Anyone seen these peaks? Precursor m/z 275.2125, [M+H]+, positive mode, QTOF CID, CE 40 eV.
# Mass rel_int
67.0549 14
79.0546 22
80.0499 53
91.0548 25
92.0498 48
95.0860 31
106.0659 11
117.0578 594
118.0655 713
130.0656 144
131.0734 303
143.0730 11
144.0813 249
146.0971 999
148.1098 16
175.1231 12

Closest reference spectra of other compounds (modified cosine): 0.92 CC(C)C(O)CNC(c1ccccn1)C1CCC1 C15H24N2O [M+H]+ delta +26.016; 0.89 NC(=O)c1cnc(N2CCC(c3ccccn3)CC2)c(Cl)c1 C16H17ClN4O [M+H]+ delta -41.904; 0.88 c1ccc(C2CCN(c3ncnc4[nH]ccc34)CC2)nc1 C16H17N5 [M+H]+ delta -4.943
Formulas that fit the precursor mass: C14H27FN2O2 (-1.6 ppm), C17H26N2O (+2.6 ppm), C10H23FN8 (+8.2 ppm), C14H30N2OS (-9.7 ppm); 6 CHNOPSFCl formulas within 10 ppm
Top-ranked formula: C17H26N2O
Formula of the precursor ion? C17H27N2O+
Name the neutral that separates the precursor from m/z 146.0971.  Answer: C7H15NO
Propose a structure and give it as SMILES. CC1CCCC1(O)CNC(c1ccccn1)C1CCC1
